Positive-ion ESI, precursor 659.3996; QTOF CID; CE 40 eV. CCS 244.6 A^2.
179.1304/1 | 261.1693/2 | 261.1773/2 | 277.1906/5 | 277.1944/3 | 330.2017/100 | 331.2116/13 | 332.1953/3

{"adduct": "[2M+H]+", "formula": "C16H23N7O", "precursor_ion": "C32H47N14O2+", "smiles": "CC(C)C(C(=O)N1CCCN(c2cccnn2)CC1)n1cncn1", "name": "3-methyl-1-[4-(pyridazin-3-yl)-1,4-diazepan-1-yl]-2-(1H-1,2,4-triazol-1-yl)butan-1-one"}
